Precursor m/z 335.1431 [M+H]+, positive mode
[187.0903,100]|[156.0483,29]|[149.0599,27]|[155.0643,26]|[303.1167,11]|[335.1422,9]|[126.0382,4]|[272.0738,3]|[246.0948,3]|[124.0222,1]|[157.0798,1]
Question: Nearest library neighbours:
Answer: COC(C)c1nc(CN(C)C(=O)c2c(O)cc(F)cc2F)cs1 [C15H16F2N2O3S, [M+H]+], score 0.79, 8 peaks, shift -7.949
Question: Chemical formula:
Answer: C17H22N2O3S
Question: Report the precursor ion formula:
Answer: C17H23N2O3S+
Question: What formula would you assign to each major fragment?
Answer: 303.1167 C16H19N2O2S+, 187.0903 C8H15N2OS+, 156.0483 C7H10NOS+, 155.0643 C7H11N2S+, 149.0599 C9H9O2+
Question: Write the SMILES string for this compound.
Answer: C(c1csc(C(C)OC)n1)N(C)C(=O)c1cccc(CC)c1O
Question: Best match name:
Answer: 3-ethyl-2-hydroxy-N-{[2-(1-methoxyethyl)-1,3-thiazol-4-yl]methyl}-N-methylbenzamide
Question: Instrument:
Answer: Bruker timsTOF Pro 2
Question: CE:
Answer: 20 eV
Question: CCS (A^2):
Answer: 180.7
